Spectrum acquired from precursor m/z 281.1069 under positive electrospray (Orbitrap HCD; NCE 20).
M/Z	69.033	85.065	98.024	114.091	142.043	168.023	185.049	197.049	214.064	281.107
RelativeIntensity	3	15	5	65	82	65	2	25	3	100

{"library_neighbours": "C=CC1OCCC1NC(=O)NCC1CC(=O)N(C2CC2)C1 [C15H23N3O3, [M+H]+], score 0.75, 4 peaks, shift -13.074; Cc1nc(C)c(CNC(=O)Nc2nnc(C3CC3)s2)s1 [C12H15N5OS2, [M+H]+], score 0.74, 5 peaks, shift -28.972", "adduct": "[M+H]+", "candidate_formulas": "C12H16N4O2S (+0.8 ppm), C12H13F5N2 (-0.9 ppm), C20H12N2 (-1.5 ppm), C7H17ClN8S (+3.9 ppm); 13 CHNOPSFCl formulas within 5 ppm", "formula": "C12H16N4O2S", "smiles": "O=C(Nc1nc(C2CC2)ns1)N1CCC2(O)CC2C1"}
